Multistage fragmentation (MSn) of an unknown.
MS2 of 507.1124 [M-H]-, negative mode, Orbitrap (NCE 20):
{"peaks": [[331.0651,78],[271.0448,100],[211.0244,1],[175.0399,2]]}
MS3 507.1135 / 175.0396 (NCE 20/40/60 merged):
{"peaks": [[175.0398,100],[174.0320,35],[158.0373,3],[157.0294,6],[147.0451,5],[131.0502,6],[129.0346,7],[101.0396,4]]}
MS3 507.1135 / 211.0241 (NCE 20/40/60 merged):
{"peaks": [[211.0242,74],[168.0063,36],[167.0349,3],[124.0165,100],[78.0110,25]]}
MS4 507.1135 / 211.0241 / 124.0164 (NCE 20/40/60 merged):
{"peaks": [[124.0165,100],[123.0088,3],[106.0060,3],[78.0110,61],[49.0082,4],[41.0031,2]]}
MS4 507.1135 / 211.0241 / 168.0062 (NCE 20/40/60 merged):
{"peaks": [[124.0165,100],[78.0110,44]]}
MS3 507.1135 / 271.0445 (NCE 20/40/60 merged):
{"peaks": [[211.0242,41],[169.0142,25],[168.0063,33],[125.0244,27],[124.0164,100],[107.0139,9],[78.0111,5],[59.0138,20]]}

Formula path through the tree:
C23H23O13-, minus C13H16O10 gives C10H7O3-
C23H23O13-, minus C14H16O7 gives C9H7O6-, minus C3H3O3 gives C6H4O3-
C23H23O13-, minus C14H16O7 gives C9H7O6-, minus C2H3O gives C7H4O5-
C23H23O13-, minus C12H12O5 gives C11H11O8-
{"formula": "C23H24O13", "smiles": "O=C(OCC1OC(OC2CCC(=O)c3c(O)ccc(O)c32)C(O)C(O)C1O)c1cc(O)c(O)c(O)c1"}
